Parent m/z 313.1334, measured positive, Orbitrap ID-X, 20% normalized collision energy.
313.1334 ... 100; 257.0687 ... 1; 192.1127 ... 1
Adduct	[M+H]+
Candidate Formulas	C21H16N2O (-0.4 ppm), C11H14F2N8O (+0.8 ppm), C10H18F6N2O2 (-3.6 ppm), C8H21ClN8OS (+4.4 ppm); 21 CHNOPSFCl formulas within 5 ppm
Formula	C21H16N2O
